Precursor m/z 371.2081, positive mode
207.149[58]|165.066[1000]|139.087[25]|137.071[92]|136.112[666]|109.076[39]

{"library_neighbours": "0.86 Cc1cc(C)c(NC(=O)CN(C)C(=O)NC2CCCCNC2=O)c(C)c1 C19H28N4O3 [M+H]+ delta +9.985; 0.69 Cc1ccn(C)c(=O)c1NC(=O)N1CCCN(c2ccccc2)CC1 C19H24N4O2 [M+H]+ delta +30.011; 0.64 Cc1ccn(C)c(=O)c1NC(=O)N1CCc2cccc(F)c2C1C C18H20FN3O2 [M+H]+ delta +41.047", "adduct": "[M+H]+", "formula": "C20H26N4O3", "smiles": "Cc1cc(C)c(NC(=O)CN(C)C(=O)Nc2c(C)ccn(C)c2=O)c(C)c1", "instrument": "Bruker timsTOF Pro 2", "collision_energy": "40 eV", "ccs": "189.7"}
